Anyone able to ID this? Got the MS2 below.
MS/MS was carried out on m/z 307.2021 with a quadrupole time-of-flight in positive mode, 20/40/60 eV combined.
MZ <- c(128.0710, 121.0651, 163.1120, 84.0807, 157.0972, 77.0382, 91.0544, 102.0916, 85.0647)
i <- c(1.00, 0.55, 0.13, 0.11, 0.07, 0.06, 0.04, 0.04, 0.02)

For [M+H]+ the neutral molecule weighs 307.2021 - 1.0073 = 306.1948.
10 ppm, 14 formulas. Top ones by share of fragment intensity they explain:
C17H26N2O3 +1.6 ppm, 97%
C14H27FN2O4 -2.2 ppm, 61%
C11H27N6O2P +4.9 ppm, 61%
C10H23FN8O2 +6.6 ppm, 71%
Formula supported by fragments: C17H26N2O3, +1.6 ppm, RDBE 6.
Main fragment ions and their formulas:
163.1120 C11H15O+, loss of C6H12N2O2
157.0972 C7H13N2O2+, loss of C10H14O
128.0710 C6H10NO2+, loss of C11H17NO
121.0651 C8H9O+, loss of C9H18N2O2
91.0544 C7H7+, loss of C10H20N2O3; benzyl/tropylium
84.0807 C5H10N+, loss of C12H17NO3
77.0382 C6H5+, loss of C11H22N2O3; phenyl
Fragments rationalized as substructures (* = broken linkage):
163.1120 *Cc1ccc(OCCC)cc1C
157.0972 *CNC(=O)N1CCCC1CO
128.0710 *C(=O)N1CCCC1CO
91.0544 *c1ccc(*)c(C)c1
Answer: C17H26N2O3, CCCOc1ccc(CNC(=O)N2CCCC2CO)c(C)c1
